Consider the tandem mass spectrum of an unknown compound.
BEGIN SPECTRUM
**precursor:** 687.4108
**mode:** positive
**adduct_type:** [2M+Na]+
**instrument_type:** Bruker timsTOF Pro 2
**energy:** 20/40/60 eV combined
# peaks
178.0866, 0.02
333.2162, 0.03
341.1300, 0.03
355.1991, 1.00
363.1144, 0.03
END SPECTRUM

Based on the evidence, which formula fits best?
C19H28N2O3
Identify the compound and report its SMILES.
COc1ccc(CNC(=O)CC2CCCCCC2)cc1NC(C)=O
Which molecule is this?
2-cycloheptyl-N-[(3-acetamido-4-methoxyphenyl)methyl]acetamide
